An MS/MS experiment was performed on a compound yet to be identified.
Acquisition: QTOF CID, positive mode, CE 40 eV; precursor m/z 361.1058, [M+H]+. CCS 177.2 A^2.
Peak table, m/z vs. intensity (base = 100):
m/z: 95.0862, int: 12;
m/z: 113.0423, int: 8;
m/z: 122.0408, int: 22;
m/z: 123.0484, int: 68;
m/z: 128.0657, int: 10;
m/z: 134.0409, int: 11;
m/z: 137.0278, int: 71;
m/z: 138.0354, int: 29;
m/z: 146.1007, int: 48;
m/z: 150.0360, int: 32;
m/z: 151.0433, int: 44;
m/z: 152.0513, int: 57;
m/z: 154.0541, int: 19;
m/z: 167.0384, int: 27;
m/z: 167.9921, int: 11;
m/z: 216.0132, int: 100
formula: C15H21FN2O3S2
smiles: CC(C)C1CN(C(=O)c2cc(F)ccc2NS(C)(=O)=O)CCS1
